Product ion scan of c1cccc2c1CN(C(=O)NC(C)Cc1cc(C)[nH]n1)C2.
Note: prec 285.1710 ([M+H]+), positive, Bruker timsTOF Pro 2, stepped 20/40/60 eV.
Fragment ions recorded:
s [>30%]: 120.0818 166.0987 123.0925
m [5-30%]: 95.0609 91.0549 146.0610 93.0704 118.0660
w [<5%]: 119.0512 117.0582 285.1713 77.0392 83.0609
CCS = 171.6
